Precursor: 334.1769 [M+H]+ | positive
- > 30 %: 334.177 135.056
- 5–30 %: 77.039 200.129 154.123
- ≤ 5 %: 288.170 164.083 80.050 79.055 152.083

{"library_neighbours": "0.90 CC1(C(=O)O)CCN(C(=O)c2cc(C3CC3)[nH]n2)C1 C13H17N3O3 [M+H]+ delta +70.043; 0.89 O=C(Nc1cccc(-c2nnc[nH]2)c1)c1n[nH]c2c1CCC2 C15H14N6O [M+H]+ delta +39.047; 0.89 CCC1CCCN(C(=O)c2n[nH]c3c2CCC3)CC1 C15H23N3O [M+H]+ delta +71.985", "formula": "C17H23N3O4", "fragments": "288.170 C16H22N3O2+, 200.129 C10H18NO3+, 154.123 C9H16NO+, 135.056 C7H7N2O+, 77.039 C6H5+", "smiles": "O=C(O)C1CCC(C2CCN(C(=O)c3cc(C4CC4)[nH]n3)CC2)O1", "instrument": "Bruker timsTOF Pro 2", "collision_energy": "20/40/60 eV combined", "ccs": "179.9"}
